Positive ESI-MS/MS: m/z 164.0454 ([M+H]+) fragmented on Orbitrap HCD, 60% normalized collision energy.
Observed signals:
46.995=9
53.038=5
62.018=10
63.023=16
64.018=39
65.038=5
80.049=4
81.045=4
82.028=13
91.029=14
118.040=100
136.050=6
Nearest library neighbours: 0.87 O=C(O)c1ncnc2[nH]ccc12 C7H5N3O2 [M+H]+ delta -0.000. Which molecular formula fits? C7H5N3O2. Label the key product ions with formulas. 136.050 C6H6N3O+; 118.040 C6H4N3+.
